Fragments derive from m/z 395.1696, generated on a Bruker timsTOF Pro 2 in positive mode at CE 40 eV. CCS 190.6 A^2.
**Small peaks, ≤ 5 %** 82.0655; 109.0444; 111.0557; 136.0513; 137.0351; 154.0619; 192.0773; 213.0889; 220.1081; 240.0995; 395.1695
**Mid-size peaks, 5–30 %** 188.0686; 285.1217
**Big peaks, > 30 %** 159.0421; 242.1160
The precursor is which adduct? [M+H]+
Q: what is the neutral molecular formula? C19H21F3N4O2
Translate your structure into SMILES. COc1ccc(C(=O)NC2CCN(Cc3cccc(C(F)(F)F)c3)CC2)nn1
